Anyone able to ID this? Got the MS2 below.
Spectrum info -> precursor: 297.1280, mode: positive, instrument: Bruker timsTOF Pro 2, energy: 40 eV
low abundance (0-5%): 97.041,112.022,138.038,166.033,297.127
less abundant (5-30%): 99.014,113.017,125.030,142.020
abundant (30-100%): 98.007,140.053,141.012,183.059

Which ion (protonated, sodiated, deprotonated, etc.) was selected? [M+H]+
Molecule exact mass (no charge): 296.1195
Annotated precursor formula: C14H21N2O3S+
Peak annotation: 183.059 C8H11N2OS+, 141.012 C5H5N2OS+, 98.007 C4H4NS+
Can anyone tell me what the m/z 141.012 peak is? C5H5N2OS+
Loss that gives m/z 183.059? C6H10O2
Molecular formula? C14H20N2O3S
How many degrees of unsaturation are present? 6
Groups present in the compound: amide, alcohol, thiazole
Structure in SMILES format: s1c(C(=O)NC2(CCO)CCOC2)cnc1CC1CC1
